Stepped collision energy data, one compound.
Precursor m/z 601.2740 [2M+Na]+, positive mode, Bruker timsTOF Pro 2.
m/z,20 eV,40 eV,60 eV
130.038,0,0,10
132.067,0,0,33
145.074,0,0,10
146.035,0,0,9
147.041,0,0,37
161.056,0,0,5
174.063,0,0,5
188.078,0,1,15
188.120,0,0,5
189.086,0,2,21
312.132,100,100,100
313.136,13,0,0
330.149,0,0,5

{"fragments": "312.132 C15H19N3NaO3+, 130.038 C5H5N3Na+", "formula": "C15H19N3O3", "smiles": "COc1ccc(OC(C)CNC(=O)c2cc(C)n[nH]2)cc1"}
